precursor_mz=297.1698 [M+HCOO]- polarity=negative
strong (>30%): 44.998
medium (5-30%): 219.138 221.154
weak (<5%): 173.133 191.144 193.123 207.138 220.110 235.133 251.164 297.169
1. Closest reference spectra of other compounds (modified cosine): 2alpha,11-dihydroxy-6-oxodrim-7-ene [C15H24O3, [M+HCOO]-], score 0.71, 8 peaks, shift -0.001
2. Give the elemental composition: C15H24O3
3. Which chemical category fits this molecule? Organic oxygen compounds > Organooxygen compounds > Carbonyl compounds
4. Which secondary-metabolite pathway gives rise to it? Terpenoids; Sesquiterpenoids
5. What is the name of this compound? 9alpha,11-Dihydroxydrim-7-en-6-one
6. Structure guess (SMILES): CC1=CC(=O)C2C(C)(C)CCCC2(C)C1(O)CO
7. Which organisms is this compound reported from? Aspergillus ustus
8. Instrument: Orbitrap ID-X
9. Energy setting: NCE 20%
